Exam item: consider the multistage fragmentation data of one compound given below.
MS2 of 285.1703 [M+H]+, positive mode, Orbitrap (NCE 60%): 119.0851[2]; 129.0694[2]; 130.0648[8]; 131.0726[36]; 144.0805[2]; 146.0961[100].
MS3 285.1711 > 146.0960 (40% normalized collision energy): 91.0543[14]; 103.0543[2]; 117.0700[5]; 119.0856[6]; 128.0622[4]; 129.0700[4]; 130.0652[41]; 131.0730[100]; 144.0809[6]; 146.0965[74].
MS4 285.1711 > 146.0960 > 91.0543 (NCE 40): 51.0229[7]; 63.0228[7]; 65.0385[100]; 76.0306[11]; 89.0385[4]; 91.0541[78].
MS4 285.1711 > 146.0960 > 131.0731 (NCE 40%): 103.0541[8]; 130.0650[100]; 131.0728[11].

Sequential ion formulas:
C16H21N4O+ -(C6H9N3O)-> C10H12N+ -(C3H5N)-> C7H7+
C16H21N4O+ -(C6H9N3O)-> C10H12N+ -(CH3)-> C9H9N+
What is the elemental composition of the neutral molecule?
C16H20N4O
Proposed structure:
Cc1ccc2c(c1)N(Cc1nnc3n1CCOCC3)CC2
